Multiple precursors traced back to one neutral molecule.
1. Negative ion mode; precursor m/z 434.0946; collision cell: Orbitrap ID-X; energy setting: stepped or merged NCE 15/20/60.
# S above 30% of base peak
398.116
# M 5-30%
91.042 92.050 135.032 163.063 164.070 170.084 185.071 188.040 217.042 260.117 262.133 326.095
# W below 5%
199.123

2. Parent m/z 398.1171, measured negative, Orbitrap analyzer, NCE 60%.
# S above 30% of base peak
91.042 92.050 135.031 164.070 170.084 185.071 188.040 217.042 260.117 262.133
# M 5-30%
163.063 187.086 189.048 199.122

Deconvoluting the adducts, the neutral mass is 399.1252 from 434.0946 as [M+Cl]-, 399.1244 from 398.1171 as [M-H]-.
Formula: C20H21N3O4S
Fragments: from the [M+Cl]- precursor, 398.116 C20H20N3O4S-, 164.070 C9H10NO2-, 163.063 C9H9NO2-, 92.050 C6H6N-, 91.042 C6H5N-
Class: Pyrazoles
Smiles: CCOC(=O)c1cccc(NS(=O)(=O)c2cc(-c3cc(C)[nH]n3)ccc2C)c1
Name: ETHYL 3-[2-METHYL-5-(3-METHYL-1H-PYRAZOL-5-YL)BENZENESULFONAMIDO]BENZOATE
